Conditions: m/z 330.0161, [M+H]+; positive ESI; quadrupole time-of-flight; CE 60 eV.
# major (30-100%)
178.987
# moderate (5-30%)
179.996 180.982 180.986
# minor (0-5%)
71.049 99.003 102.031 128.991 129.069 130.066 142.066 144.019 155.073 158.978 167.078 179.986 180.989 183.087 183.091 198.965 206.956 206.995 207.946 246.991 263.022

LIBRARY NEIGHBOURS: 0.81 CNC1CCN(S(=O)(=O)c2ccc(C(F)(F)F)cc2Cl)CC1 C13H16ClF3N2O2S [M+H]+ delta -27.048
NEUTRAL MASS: 329.0100
FORMULA: C11H11ClF3NO3S
FRAGMENTS: 178.987 C7H3ClF3+
GROUPS: sulfonamide; benzene ring; trifluoromethyl; aryl chloride
SMILES: C(F)(F)(F)c1cc(S(=O)(=O)NC2CCOC2)ccc1Cl
